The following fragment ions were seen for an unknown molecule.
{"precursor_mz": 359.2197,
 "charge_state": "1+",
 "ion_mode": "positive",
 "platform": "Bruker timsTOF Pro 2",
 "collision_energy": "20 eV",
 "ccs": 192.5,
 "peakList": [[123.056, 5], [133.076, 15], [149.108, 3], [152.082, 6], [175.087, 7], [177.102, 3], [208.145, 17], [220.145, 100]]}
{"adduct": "[M+H]+", "neutral_mass": "358.2117", "precursor_ion": "C18H27N6O2+", "fragments": "220.145 C12H18N3O+, 208.145 C11H18N3O+, 175.087 C10H11N2O+, 152.082 C7H10N3O+, 133.076 C8H9N2+", "formula": "C18H26N6O2", "rdbe": "9", "groups": "amide; lactam; pyrazole", "smiles": "CCN1C(=O)CCC(CNC(=O)c2cc(C)n(C)n2)C1c1cnn(C)c1"}
